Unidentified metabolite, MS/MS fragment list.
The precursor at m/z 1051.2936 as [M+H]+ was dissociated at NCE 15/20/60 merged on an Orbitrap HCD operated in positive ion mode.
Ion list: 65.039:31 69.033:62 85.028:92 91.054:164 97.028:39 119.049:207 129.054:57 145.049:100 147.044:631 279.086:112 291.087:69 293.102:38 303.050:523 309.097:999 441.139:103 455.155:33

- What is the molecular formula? C47H54O27
- Can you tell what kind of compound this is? Flavonoids / Flavonoid glycosides
- SMILES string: CC1OC(OCC2OC(Oc3c(-c4ccc(O)c(O)c4)oc4cc(O)cc(O)c4c3=O)C(OC(=O)C=Cc3ccc(O)cc3)C(OC3OCC(O)C(O)C3O)C2O)C(O)C(OC2OC(CO)C(O)C(O)C2O)C1O
- Name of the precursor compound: Camelliquercetiside A
